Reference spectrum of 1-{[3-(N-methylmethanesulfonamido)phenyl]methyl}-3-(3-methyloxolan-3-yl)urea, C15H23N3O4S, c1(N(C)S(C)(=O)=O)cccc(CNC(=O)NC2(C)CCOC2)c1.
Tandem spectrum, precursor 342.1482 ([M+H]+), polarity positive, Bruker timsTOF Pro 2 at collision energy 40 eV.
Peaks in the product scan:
[78.047,6] C6H6+ | [85.066,36] C5H9O+ | [91.055,3] C7H7+ | [102.092,21] C5H12NO+ | [118.066,8] C8H8N+ | [119.074,35] C8H9N+ | [120.082,41] C8H10N+ | [134.085,7] C8H10N2+ | [135.092,21] C8H11N2+ | [161.072,4] C9H9N2O+ | [162.080,32] C9H10N2O+ | [178.098,2] C9H12N3O+ | [179.107,3] | [198.059,100] C9H12NO2S+ | [218.130,41] C12H16N3O+ | [248.141,5] C13H18N3O2+ | [262.156,2] C14H20N3O2+
CCS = 173.1
